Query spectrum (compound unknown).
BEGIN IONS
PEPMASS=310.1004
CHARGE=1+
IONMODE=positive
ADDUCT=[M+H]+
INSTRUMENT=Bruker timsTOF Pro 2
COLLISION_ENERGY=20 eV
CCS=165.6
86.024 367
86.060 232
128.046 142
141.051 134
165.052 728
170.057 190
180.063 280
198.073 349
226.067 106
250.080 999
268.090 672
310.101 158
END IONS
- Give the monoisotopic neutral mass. 309.0925
- Elemental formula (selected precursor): C14H14F2N3O3+
- Annotated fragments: 268.090 C12H12F2N3O2+, 250.080 C12H10F2N3O+, 198.073 C10H10F2NO+, 180.063 C10H8F2N+, 170.057 C6H8N3O3+, 165.052 C10H7F2+, 86.060 C4H8NO+, 86.024 C3H4NO2+
- Which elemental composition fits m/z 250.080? C12H10F2N3O+
- The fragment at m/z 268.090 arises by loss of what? C2H2O
- Molecular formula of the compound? C14H13F2N3O3
- What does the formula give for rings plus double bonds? 9
- Does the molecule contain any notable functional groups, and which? amide, alcohol, benzene ring, pyrrolidine, aryl fluoride
- Give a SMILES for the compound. Cc1nc(C(=O)N2CC(O)CC2c2ccc(F)c(F)c2)no1
